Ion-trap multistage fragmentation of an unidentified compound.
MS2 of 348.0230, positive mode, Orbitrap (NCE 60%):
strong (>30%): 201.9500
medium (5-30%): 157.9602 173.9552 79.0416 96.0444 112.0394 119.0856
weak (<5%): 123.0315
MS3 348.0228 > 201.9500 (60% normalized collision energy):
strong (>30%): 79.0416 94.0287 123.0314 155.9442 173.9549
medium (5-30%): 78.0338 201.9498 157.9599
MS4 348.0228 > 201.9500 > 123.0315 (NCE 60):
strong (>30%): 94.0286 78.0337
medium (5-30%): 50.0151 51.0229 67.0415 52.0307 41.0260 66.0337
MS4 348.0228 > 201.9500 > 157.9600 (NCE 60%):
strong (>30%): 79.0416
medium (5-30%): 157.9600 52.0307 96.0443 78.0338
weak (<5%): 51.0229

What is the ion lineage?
C16H15BrNO3+ -(C10H10O)-> C6H5BrNO2+ -(Br)-> C6H5NO2+
C16H15BrNO3+ -(C10H10O)-> C6H5BrNO2+ -(CO2)-> C5H5BrN+
How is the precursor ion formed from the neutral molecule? [M+H]+. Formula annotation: C16H14BrNO3. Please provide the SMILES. Cc1ccc(C(=O)C(C)OC(=O)c2ccc(Br)cn2)cc1.
